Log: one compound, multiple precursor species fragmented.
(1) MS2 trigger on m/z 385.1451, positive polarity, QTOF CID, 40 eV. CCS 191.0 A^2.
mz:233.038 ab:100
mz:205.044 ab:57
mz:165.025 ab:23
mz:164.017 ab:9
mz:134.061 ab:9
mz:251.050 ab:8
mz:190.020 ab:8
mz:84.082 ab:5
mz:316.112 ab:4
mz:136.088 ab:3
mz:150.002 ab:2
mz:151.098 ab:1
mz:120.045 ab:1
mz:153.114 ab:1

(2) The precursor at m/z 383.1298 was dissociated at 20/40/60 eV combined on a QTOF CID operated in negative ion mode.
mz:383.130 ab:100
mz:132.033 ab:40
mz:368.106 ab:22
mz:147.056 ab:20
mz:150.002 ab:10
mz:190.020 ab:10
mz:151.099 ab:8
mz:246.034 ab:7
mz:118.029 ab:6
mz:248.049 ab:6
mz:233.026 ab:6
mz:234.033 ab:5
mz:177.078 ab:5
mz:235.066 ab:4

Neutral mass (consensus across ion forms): 384.1378 from 385.1451 as [M+H]+; 384.1371 from 383.1298 as [M-H]-
{"formula": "C18H20N6O2S", "fragments": "from the [M+H]+ precursor, 316.112 C16H18N3O2S+, 233.038 C11H9N2O2S+, 205.044 C10H9N2OS+, 164.017 C8H6NOS+, 84.082 C5H10N+", "smiles": "COc1ccc(Nc2nc(C(=O)N3CCCCC3c3nc[nH]n3)cs2)cc1"}
